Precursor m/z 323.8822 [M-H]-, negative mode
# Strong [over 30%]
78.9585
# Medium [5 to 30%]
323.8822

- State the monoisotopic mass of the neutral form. 324.8906
- Neutral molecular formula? C8H6BrClNO4P
- Which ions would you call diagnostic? 78.9585 = metaphosphate
- What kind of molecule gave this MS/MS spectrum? Organic phosphoric acids and derivatives / Phosphate esters
- Structure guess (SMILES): O=P(O)(O)Oc1c[nH]c2ccc(Br)c(Cl)c12
- Which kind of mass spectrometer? Orbitrap ID-X
- Energy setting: NCE 15
